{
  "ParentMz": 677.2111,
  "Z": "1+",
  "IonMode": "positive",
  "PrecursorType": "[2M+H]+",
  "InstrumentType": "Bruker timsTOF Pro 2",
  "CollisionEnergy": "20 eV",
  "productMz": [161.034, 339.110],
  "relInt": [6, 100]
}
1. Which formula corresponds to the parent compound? C17H14N4O4
2. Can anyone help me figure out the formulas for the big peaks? 161.034 C8H5N2O2+
3. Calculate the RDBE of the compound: 13
4. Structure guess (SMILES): COc1ccc(-c2noc(-c3cccc4[nH]c(=O)[nH]c34)n2)cc1OC
